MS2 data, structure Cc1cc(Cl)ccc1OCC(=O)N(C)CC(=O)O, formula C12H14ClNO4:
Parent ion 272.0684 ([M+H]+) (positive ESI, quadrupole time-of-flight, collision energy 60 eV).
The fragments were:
125.0155  100 C7H6Cl+
89.0389  78 C7H5+
99.0001  47 C5H4Cl+
90.0463  35 C7H6+
91.0543  15 C7H7+
Ion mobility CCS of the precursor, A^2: 163.0
